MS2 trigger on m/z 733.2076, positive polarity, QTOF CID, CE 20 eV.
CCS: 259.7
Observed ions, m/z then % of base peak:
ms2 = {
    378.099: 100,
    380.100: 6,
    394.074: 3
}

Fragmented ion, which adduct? [2M+Na]+. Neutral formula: C16H21NO6S.
